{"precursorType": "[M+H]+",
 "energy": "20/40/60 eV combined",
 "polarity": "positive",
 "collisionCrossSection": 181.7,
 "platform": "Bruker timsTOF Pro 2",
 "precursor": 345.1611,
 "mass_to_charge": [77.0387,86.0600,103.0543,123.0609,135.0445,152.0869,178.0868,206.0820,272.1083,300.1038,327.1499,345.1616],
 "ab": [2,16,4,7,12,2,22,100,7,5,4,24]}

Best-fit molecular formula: C19H21FN2O3
Moieties: amide; benzene ring; aryl fluoride
Putative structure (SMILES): CN(C)C(=O)COc1ccccc1C(=O)NCCc1cccc(F)c1
